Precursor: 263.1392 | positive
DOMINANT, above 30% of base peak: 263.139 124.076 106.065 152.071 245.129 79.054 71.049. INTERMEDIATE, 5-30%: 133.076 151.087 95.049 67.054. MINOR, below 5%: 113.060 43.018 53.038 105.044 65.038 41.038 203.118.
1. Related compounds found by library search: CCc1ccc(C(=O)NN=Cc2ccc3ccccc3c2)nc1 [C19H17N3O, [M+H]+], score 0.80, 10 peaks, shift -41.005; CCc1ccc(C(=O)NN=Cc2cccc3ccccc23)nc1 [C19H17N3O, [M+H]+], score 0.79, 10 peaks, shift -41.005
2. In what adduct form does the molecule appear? [M+H]+
3. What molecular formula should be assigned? C14H18N2O3
4. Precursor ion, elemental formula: C14H19N2O3+
5. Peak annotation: 245.129 C14H17N2O2+; 151.087 C8H11N2O+; 133.076 C8H9N2+; 124.076 C7H10NO+; 106.065 C7H8N+; 95.049 C6H7O+; 79.054 C6H7+; 71.049 C4H7O+
6. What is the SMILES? N(C(=O)c1cc(C)cc(C)n1)C1CC(CC(=O)O)C1
7. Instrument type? Orbitrap ID-X
8. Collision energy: NCE 20/30/60 merged
